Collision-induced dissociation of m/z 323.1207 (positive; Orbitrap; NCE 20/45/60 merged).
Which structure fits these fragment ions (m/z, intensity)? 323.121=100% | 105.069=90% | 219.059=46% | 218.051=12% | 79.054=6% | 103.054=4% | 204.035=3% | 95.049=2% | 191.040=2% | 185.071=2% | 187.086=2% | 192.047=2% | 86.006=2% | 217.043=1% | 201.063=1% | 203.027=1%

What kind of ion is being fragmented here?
[M+H]+
What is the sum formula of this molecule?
C19H18N2OS
Resolved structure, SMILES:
COc1ccc(-c2ccc(SCc3ccccc3C)nn2)cc1
